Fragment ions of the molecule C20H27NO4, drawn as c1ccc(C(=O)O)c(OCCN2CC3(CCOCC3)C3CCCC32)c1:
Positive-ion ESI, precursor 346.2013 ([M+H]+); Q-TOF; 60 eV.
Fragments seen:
# above 30% of base peak
77.039 [C6H5+], 79.055 [C6H7+], 81.071 [C6H9+], 91.055 [C7H7+], 93.071 [C7H9+], 105.071 [C8H9+], 121.029 [C7H5O2+]
# 5-30%
83.050 [C5H7O+], 107.086 [C8H11+], 108.081 [C7H10N+], 119.086 [C9H11+], 122.097 [C8H12N+]
Collision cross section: 179.1
